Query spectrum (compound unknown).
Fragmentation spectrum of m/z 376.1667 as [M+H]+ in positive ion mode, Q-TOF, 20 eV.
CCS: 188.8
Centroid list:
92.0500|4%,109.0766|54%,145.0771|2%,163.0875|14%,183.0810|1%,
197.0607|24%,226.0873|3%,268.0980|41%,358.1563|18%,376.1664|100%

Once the [M+H]+ adduct is accounted for, M = 376.1667 - 1.0073 = 375.1594 Da.
10 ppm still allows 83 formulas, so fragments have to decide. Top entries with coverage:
C19H22FN3O4 0.0 ppm, 89%
C15H21N9OS +1.2 ppm, 100%
C13H23FN7O3P +2.7 ppm, 99%
C22H21N3O3 +3.0 ppm, 100%
C12H19F2N9O3 +4.1 ppm, 100%
Rather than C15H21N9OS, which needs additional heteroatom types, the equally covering C22H21N3O3 is selected (+3.0 ppm, RDBE 14).
Key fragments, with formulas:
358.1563 C22H20N3O2+, loss of water (H2O)
268.0980 C16H14NO3+, loss of C6H8N2
197.0607 C13H9O2+, loss of C9H13N3O
163.0875 C9H11N2O+, loss of C13H11NO2
109.0766 C6H9N2+, loss of C16H13NO3
So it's O=C(CCNC(=O)c1cccc(Oc2ccccc2)c1)NCc1ccccn1, which fits C22H21N3O3.
